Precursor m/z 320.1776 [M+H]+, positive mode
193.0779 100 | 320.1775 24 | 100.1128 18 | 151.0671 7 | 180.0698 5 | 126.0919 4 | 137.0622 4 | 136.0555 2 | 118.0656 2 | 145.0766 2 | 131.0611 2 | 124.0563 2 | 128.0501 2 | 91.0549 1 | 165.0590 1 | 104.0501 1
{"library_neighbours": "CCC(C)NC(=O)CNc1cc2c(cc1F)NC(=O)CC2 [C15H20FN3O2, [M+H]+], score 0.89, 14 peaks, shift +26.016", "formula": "C17H22FN3O2", "smiles": "O=C1CCc2cc(NCC(=O)N3CCCCCC3)c(F)cc2N1", "name": "6-{[2-(azepan-1-yl)-2-oxoethyl]amino}-7-fluoro-1,2,3,4-tetrahydroquinolin-2-one", "instrument": "Bruker timsTOF Pro 2", "collision_energy": "20/40/60 eV combined", "ccs": "181.8"}
